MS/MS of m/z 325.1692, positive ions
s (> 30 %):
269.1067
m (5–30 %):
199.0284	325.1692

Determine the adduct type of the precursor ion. [M+H]+. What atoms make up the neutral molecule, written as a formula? C15H24N4O2S. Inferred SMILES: CCCCCn1c(SC(C)CC)nc2c1c(=O)[nH]c(=O)n2C. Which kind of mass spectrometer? Orbitrap ID-X. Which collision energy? 30% (normalized).
